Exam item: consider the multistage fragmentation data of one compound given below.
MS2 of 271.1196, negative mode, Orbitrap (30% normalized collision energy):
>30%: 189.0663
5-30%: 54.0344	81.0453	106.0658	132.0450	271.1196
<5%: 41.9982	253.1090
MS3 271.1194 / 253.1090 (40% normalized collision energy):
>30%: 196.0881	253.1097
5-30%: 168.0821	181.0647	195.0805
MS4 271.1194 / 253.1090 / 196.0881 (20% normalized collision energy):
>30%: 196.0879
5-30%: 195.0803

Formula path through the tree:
C14H15N4O2-, minus H2O gives C14H13N4O-, minus C2H3NO gives C12H10N3-
- Which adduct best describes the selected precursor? [M-H]-
- Which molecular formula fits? C14H16N4O2
- Structure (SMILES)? CNC(=O)c1ccc(C)c(NC(=O)c2ccnn2C)c1
